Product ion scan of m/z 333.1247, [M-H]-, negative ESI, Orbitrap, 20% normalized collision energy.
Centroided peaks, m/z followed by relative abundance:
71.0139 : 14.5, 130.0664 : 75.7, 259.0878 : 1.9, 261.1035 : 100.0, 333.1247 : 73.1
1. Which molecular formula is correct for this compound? C20H18N2O3
2. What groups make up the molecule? carboxylic acid, lactam, benzene ring, indole
3. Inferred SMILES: Cc1[nH]c2ccccc2c1C1c2ccccc2C(=O)N1CCC(=O)O
